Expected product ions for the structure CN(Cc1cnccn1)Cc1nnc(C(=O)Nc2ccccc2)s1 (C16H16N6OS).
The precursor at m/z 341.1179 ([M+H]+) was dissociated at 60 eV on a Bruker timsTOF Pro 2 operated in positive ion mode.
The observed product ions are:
**S, above 30% of base peak** 93.045, 136.087
**M, 5-30%** 66.035, 95.061
Ion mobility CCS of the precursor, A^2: 186.4
